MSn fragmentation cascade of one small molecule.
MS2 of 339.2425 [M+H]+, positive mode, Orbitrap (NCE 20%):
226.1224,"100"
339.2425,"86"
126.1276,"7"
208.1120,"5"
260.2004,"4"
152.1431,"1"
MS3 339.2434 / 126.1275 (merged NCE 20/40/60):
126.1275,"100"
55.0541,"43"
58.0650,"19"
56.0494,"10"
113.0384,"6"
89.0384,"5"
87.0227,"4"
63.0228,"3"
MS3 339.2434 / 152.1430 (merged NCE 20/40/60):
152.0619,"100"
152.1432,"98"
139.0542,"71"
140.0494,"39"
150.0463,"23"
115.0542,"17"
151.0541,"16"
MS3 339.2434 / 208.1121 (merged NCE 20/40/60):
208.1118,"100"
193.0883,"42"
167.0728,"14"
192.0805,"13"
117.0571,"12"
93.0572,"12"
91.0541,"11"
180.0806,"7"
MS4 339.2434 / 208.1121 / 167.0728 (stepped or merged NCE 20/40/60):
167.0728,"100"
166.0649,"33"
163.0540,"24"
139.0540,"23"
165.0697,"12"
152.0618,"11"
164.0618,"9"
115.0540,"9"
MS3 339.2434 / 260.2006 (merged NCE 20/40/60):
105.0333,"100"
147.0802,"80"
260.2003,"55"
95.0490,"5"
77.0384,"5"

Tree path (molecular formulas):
C22H31N2O+, minus C14H15NO gives C8H16N+
C22H31N2O+, minus C12H13NO gives C10H18N+
C22H31N2O+, minus C7H17NO gives C15H14N+, minus C3H5 gives C12H9N+
C22H31N2O+, minus C5H5N gives C17H26NO+
{"formula": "C22H30N2O", "smiles": "CC1CCCC(C)N1CCCC(O)(c1ccccc1)c1ccccn1", "name": "Pirmenol"}
